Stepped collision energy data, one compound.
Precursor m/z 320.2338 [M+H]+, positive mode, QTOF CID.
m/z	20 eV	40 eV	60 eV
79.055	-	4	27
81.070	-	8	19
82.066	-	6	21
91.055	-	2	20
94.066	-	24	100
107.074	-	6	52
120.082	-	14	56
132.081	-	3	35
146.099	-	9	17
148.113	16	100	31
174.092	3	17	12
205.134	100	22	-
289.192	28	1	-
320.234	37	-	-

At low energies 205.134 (C12H17N2O+) dominates the spectrum; 94.066 (C6H8N+) does so at high energies.
{"formula": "C18H29N3O2", "smiles": "CNC(=O)c1ccc(C2CCCCN2CC2CCCCO2)n1C", "name": "N,1-dimethyl-5-{1-[(oxan-2-yl)methyl]piperidin-2-yl}-1H-pyrrole-2-carboxamide"}
